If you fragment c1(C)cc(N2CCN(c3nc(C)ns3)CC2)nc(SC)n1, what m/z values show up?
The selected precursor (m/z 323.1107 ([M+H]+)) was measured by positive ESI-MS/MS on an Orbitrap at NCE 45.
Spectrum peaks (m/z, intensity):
TALL (over 30%)	182.075
MEDIUM (5 to 30%)	127.032,136.087,142.043,168.059,208.090,250.112,323.111
SHORT (up to 5%)	100.021,101.017,134.071,156.985
